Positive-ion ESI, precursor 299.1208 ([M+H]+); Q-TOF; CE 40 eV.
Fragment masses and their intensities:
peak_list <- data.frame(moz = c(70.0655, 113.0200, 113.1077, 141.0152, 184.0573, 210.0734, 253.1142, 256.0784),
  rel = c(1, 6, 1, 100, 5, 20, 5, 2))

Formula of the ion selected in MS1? C14H17F2N2O3+. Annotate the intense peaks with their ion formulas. 253.1142 C13H15F2N2O+; 210.0734 C11H10F2NO+; 184.0573 C9H8F2NO+; 141.0152 C7H3F2O+; 113.0200 C6H3F2+. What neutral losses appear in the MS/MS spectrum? CH2O2 (formic acid (or H2O + CO)) to 253.1142. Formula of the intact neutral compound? C14H16F2N2O3. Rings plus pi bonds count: 7. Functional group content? carboxylic acid; amide; tertiary amine; benzene ring; piperazine; aryl fluoride. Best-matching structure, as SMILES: C1CN(C(=O)c2c(F)cccc2F)CCN1C(C)C(=O)O. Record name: 2-[4-(2,6-difluorobenzoyl)piperazin-1-yl]propanoic acid.
